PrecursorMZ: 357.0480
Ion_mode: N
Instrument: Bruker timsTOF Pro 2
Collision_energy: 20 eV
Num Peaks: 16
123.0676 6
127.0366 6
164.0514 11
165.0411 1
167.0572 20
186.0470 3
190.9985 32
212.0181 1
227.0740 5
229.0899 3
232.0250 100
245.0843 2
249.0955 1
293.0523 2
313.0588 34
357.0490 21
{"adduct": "[M-H]-", "formula": "C13H12F2N4O4S", "name": "7-[(2,4-difluorophenyl)methanesulfonyl]-5H,6H,7H,8H-[1,2,4]triazolo[4,3-a]pyrazine-6-carboxylic acid", "smiles": "O=C(O)C1Cn2cnnc2CN1S(=O)(=O)Cc1ccc(F)cc1F"}
